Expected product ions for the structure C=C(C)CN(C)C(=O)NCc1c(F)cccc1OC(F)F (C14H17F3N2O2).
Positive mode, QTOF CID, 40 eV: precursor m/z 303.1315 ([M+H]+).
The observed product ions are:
70.066	6
71.074	14
84.081	24
86.097	100
109.046	12
112.077	9
125.041	23
127.036	58
152.051	6
175.038	23
Ion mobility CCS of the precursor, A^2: 160.9
